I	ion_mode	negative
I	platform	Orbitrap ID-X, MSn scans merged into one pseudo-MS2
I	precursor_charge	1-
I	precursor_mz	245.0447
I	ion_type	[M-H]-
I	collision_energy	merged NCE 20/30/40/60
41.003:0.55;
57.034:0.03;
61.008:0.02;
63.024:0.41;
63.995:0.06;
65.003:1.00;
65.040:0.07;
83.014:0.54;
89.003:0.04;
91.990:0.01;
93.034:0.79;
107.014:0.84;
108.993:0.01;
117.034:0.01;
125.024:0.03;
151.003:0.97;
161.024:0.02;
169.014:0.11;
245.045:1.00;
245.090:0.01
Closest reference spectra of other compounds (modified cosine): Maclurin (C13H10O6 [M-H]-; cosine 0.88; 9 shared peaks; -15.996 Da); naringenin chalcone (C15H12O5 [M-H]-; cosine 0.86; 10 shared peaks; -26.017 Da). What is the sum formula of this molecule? C13H10O5. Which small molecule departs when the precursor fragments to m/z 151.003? C6H6O. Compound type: Benzene and substituted derivatives. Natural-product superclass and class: Polyketides; Phloroglucinols; Acyl phloroglucinols. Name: iriflophenone. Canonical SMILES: O=C(c1ccc(O)cc1)c1c(O)cc(O)cc1O. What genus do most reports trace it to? Iris.
